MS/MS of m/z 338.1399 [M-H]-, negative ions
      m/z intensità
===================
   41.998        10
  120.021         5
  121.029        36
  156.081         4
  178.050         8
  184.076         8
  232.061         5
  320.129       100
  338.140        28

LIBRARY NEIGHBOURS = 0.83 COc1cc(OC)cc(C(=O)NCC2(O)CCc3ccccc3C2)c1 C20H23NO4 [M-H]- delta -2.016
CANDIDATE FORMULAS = C20H21NO4 (+0.3 ppm), C12H23ClFN5O3 (-0.5 ppm), C12H22F5NO4 (+0.8 ppm); 23 CHNOPSFCl formulas within 5 ppm
FORMULA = C20H21NO4
FRAGMENTS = 320.129 C20H18NO3-; 121.029 C7H5O2-; 41.998 CNO-
GROUPS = ester, amide, alcohol, methoxy, benzene ring
SMILES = COC(=O)c1ccc(C(=O)NCC2(O)CCc3ccccc3C2)cc1
INSTRUMENT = Orbitrap ID-X
COLLISION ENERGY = stepped or merged NCE 20/30/60
